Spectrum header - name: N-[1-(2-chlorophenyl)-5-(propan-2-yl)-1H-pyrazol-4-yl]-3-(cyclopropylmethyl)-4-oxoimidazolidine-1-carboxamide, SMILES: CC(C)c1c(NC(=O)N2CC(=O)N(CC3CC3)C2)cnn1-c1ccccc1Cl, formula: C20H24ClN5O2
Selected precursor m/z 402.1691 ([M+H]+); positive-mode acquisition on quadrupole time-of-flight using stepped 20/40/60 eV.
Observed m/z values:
Large (over 30%) | 262.0746	402.1690
Medium (5 to 30%) | 169.0768	220.0278
Small (up to 5%) | 84.0810	138.0111	141.1031	158.0479	165.0223	184.0978	185.0589	212.0821	219.0688	246.0431
